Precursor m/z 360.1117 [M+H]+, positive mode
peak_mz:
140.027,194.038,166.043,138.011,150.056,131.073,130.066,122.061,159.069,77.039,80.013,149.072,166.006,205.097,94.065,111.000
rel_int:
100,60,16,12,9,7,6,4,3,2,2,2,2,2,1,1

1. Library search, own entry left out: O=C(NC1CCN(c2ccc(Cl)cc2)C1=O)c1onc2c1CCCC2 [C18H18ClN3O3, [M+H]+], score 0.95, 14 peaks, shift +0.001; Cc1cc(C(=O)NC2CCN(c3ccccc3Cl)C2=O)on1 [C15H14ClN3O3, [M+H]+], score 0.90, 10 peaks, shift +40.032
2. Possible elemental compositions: C18H18ClN3O3 (+2.1 ppm), C15H25Cl2F2NS (-2.4 ppm), C11H23ClN3O6P (+8.7 ppm), C14H14FN9S (-9.1 ppm); 92 CHNOPSFCl formulas within 10 ppm
3. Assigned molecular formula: C18H18ClN3O3
4. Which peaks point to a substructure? 77.039 = phenyl
5. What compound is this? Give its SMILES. O=C(NC1CCN(c2ccccc2Cl)C1=O)c1onc2c1CCCC2
6. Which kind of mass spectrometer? Bruker timsTOF Pro 2
7. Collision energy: 40 eV
8. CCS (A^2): 186.5
